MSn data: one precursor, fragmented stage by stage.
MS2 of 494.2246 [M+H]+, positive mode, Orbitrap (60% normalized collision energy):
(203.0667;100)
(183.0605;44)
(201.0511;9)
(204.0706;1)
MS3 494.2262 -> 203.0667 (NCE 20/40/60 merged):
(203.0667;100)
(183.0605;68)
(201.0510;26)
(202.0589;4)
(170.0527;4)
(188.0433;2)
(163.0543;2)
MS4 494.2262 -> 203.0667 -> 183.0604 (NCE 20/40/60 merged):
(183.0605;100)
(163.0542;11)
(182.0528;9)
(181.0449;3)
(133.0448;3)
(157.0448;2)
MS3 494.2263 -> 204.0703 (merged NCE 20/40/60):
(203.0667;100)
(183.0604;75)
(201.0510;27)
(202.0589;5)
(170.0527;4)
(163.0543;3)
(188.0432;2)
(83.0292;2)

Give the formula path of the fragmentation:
C28H30F2N3O3+ -(C15H21N3O3)-> C13H9F2+ -(FH)-> C13H8F+
{"formula": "C28H29F2N3O3", "smiles": "COC(=O)C(Cc1ccccc1)NC(=O)N1CCN(C(c2ccc(F)cc2)c2ccc(F)cc2)CC1"}
